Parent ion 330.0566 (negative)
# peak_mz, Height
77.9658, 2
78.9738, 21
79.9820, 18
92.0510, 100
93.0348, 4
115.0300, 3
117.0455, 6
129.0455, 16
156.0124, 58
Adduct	[M-H]-
Neutral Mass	331.0627
Formula	C15H13N3O4S
Precursor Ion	C15H12N3O4S-
Rdbe	11
Smiles	c12cc(C(=O)O)ccc1[nH]c(CNS(=O)(=O)c1ccccc1)n2
Name	2-(benzenesulfonamidomethyl)-1H-1,3-benzodiazole-5-carboxylic acid
Instrument	Bruker timsTOF Pro 2
Collision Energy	60 eV
Ccs	169.3
